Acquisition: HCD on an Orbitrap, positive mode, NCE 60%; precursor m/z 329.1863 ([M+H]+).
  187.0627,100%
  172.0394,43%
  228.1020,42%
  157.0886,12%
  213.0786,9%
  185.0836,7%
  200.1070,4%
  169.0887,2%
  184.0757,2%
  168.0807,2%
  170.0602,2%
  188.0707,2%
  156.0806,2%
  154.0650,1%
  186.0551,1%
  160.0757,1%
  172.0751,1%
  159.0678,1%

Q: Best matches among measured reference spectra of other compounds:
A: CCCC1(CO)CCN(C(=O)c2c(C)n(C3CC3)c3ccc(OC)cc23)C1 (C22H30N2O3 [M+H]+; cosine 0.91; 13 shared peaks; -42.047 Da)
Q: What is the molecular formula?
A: C19H24N2O3
Q: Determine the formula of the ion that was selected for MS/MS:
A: C19H25N2O3+
Q: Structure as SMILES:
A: COc1ccc2c(c1)c(C(=O)NCC(O)C1CC1)c(C)n2C1CC1
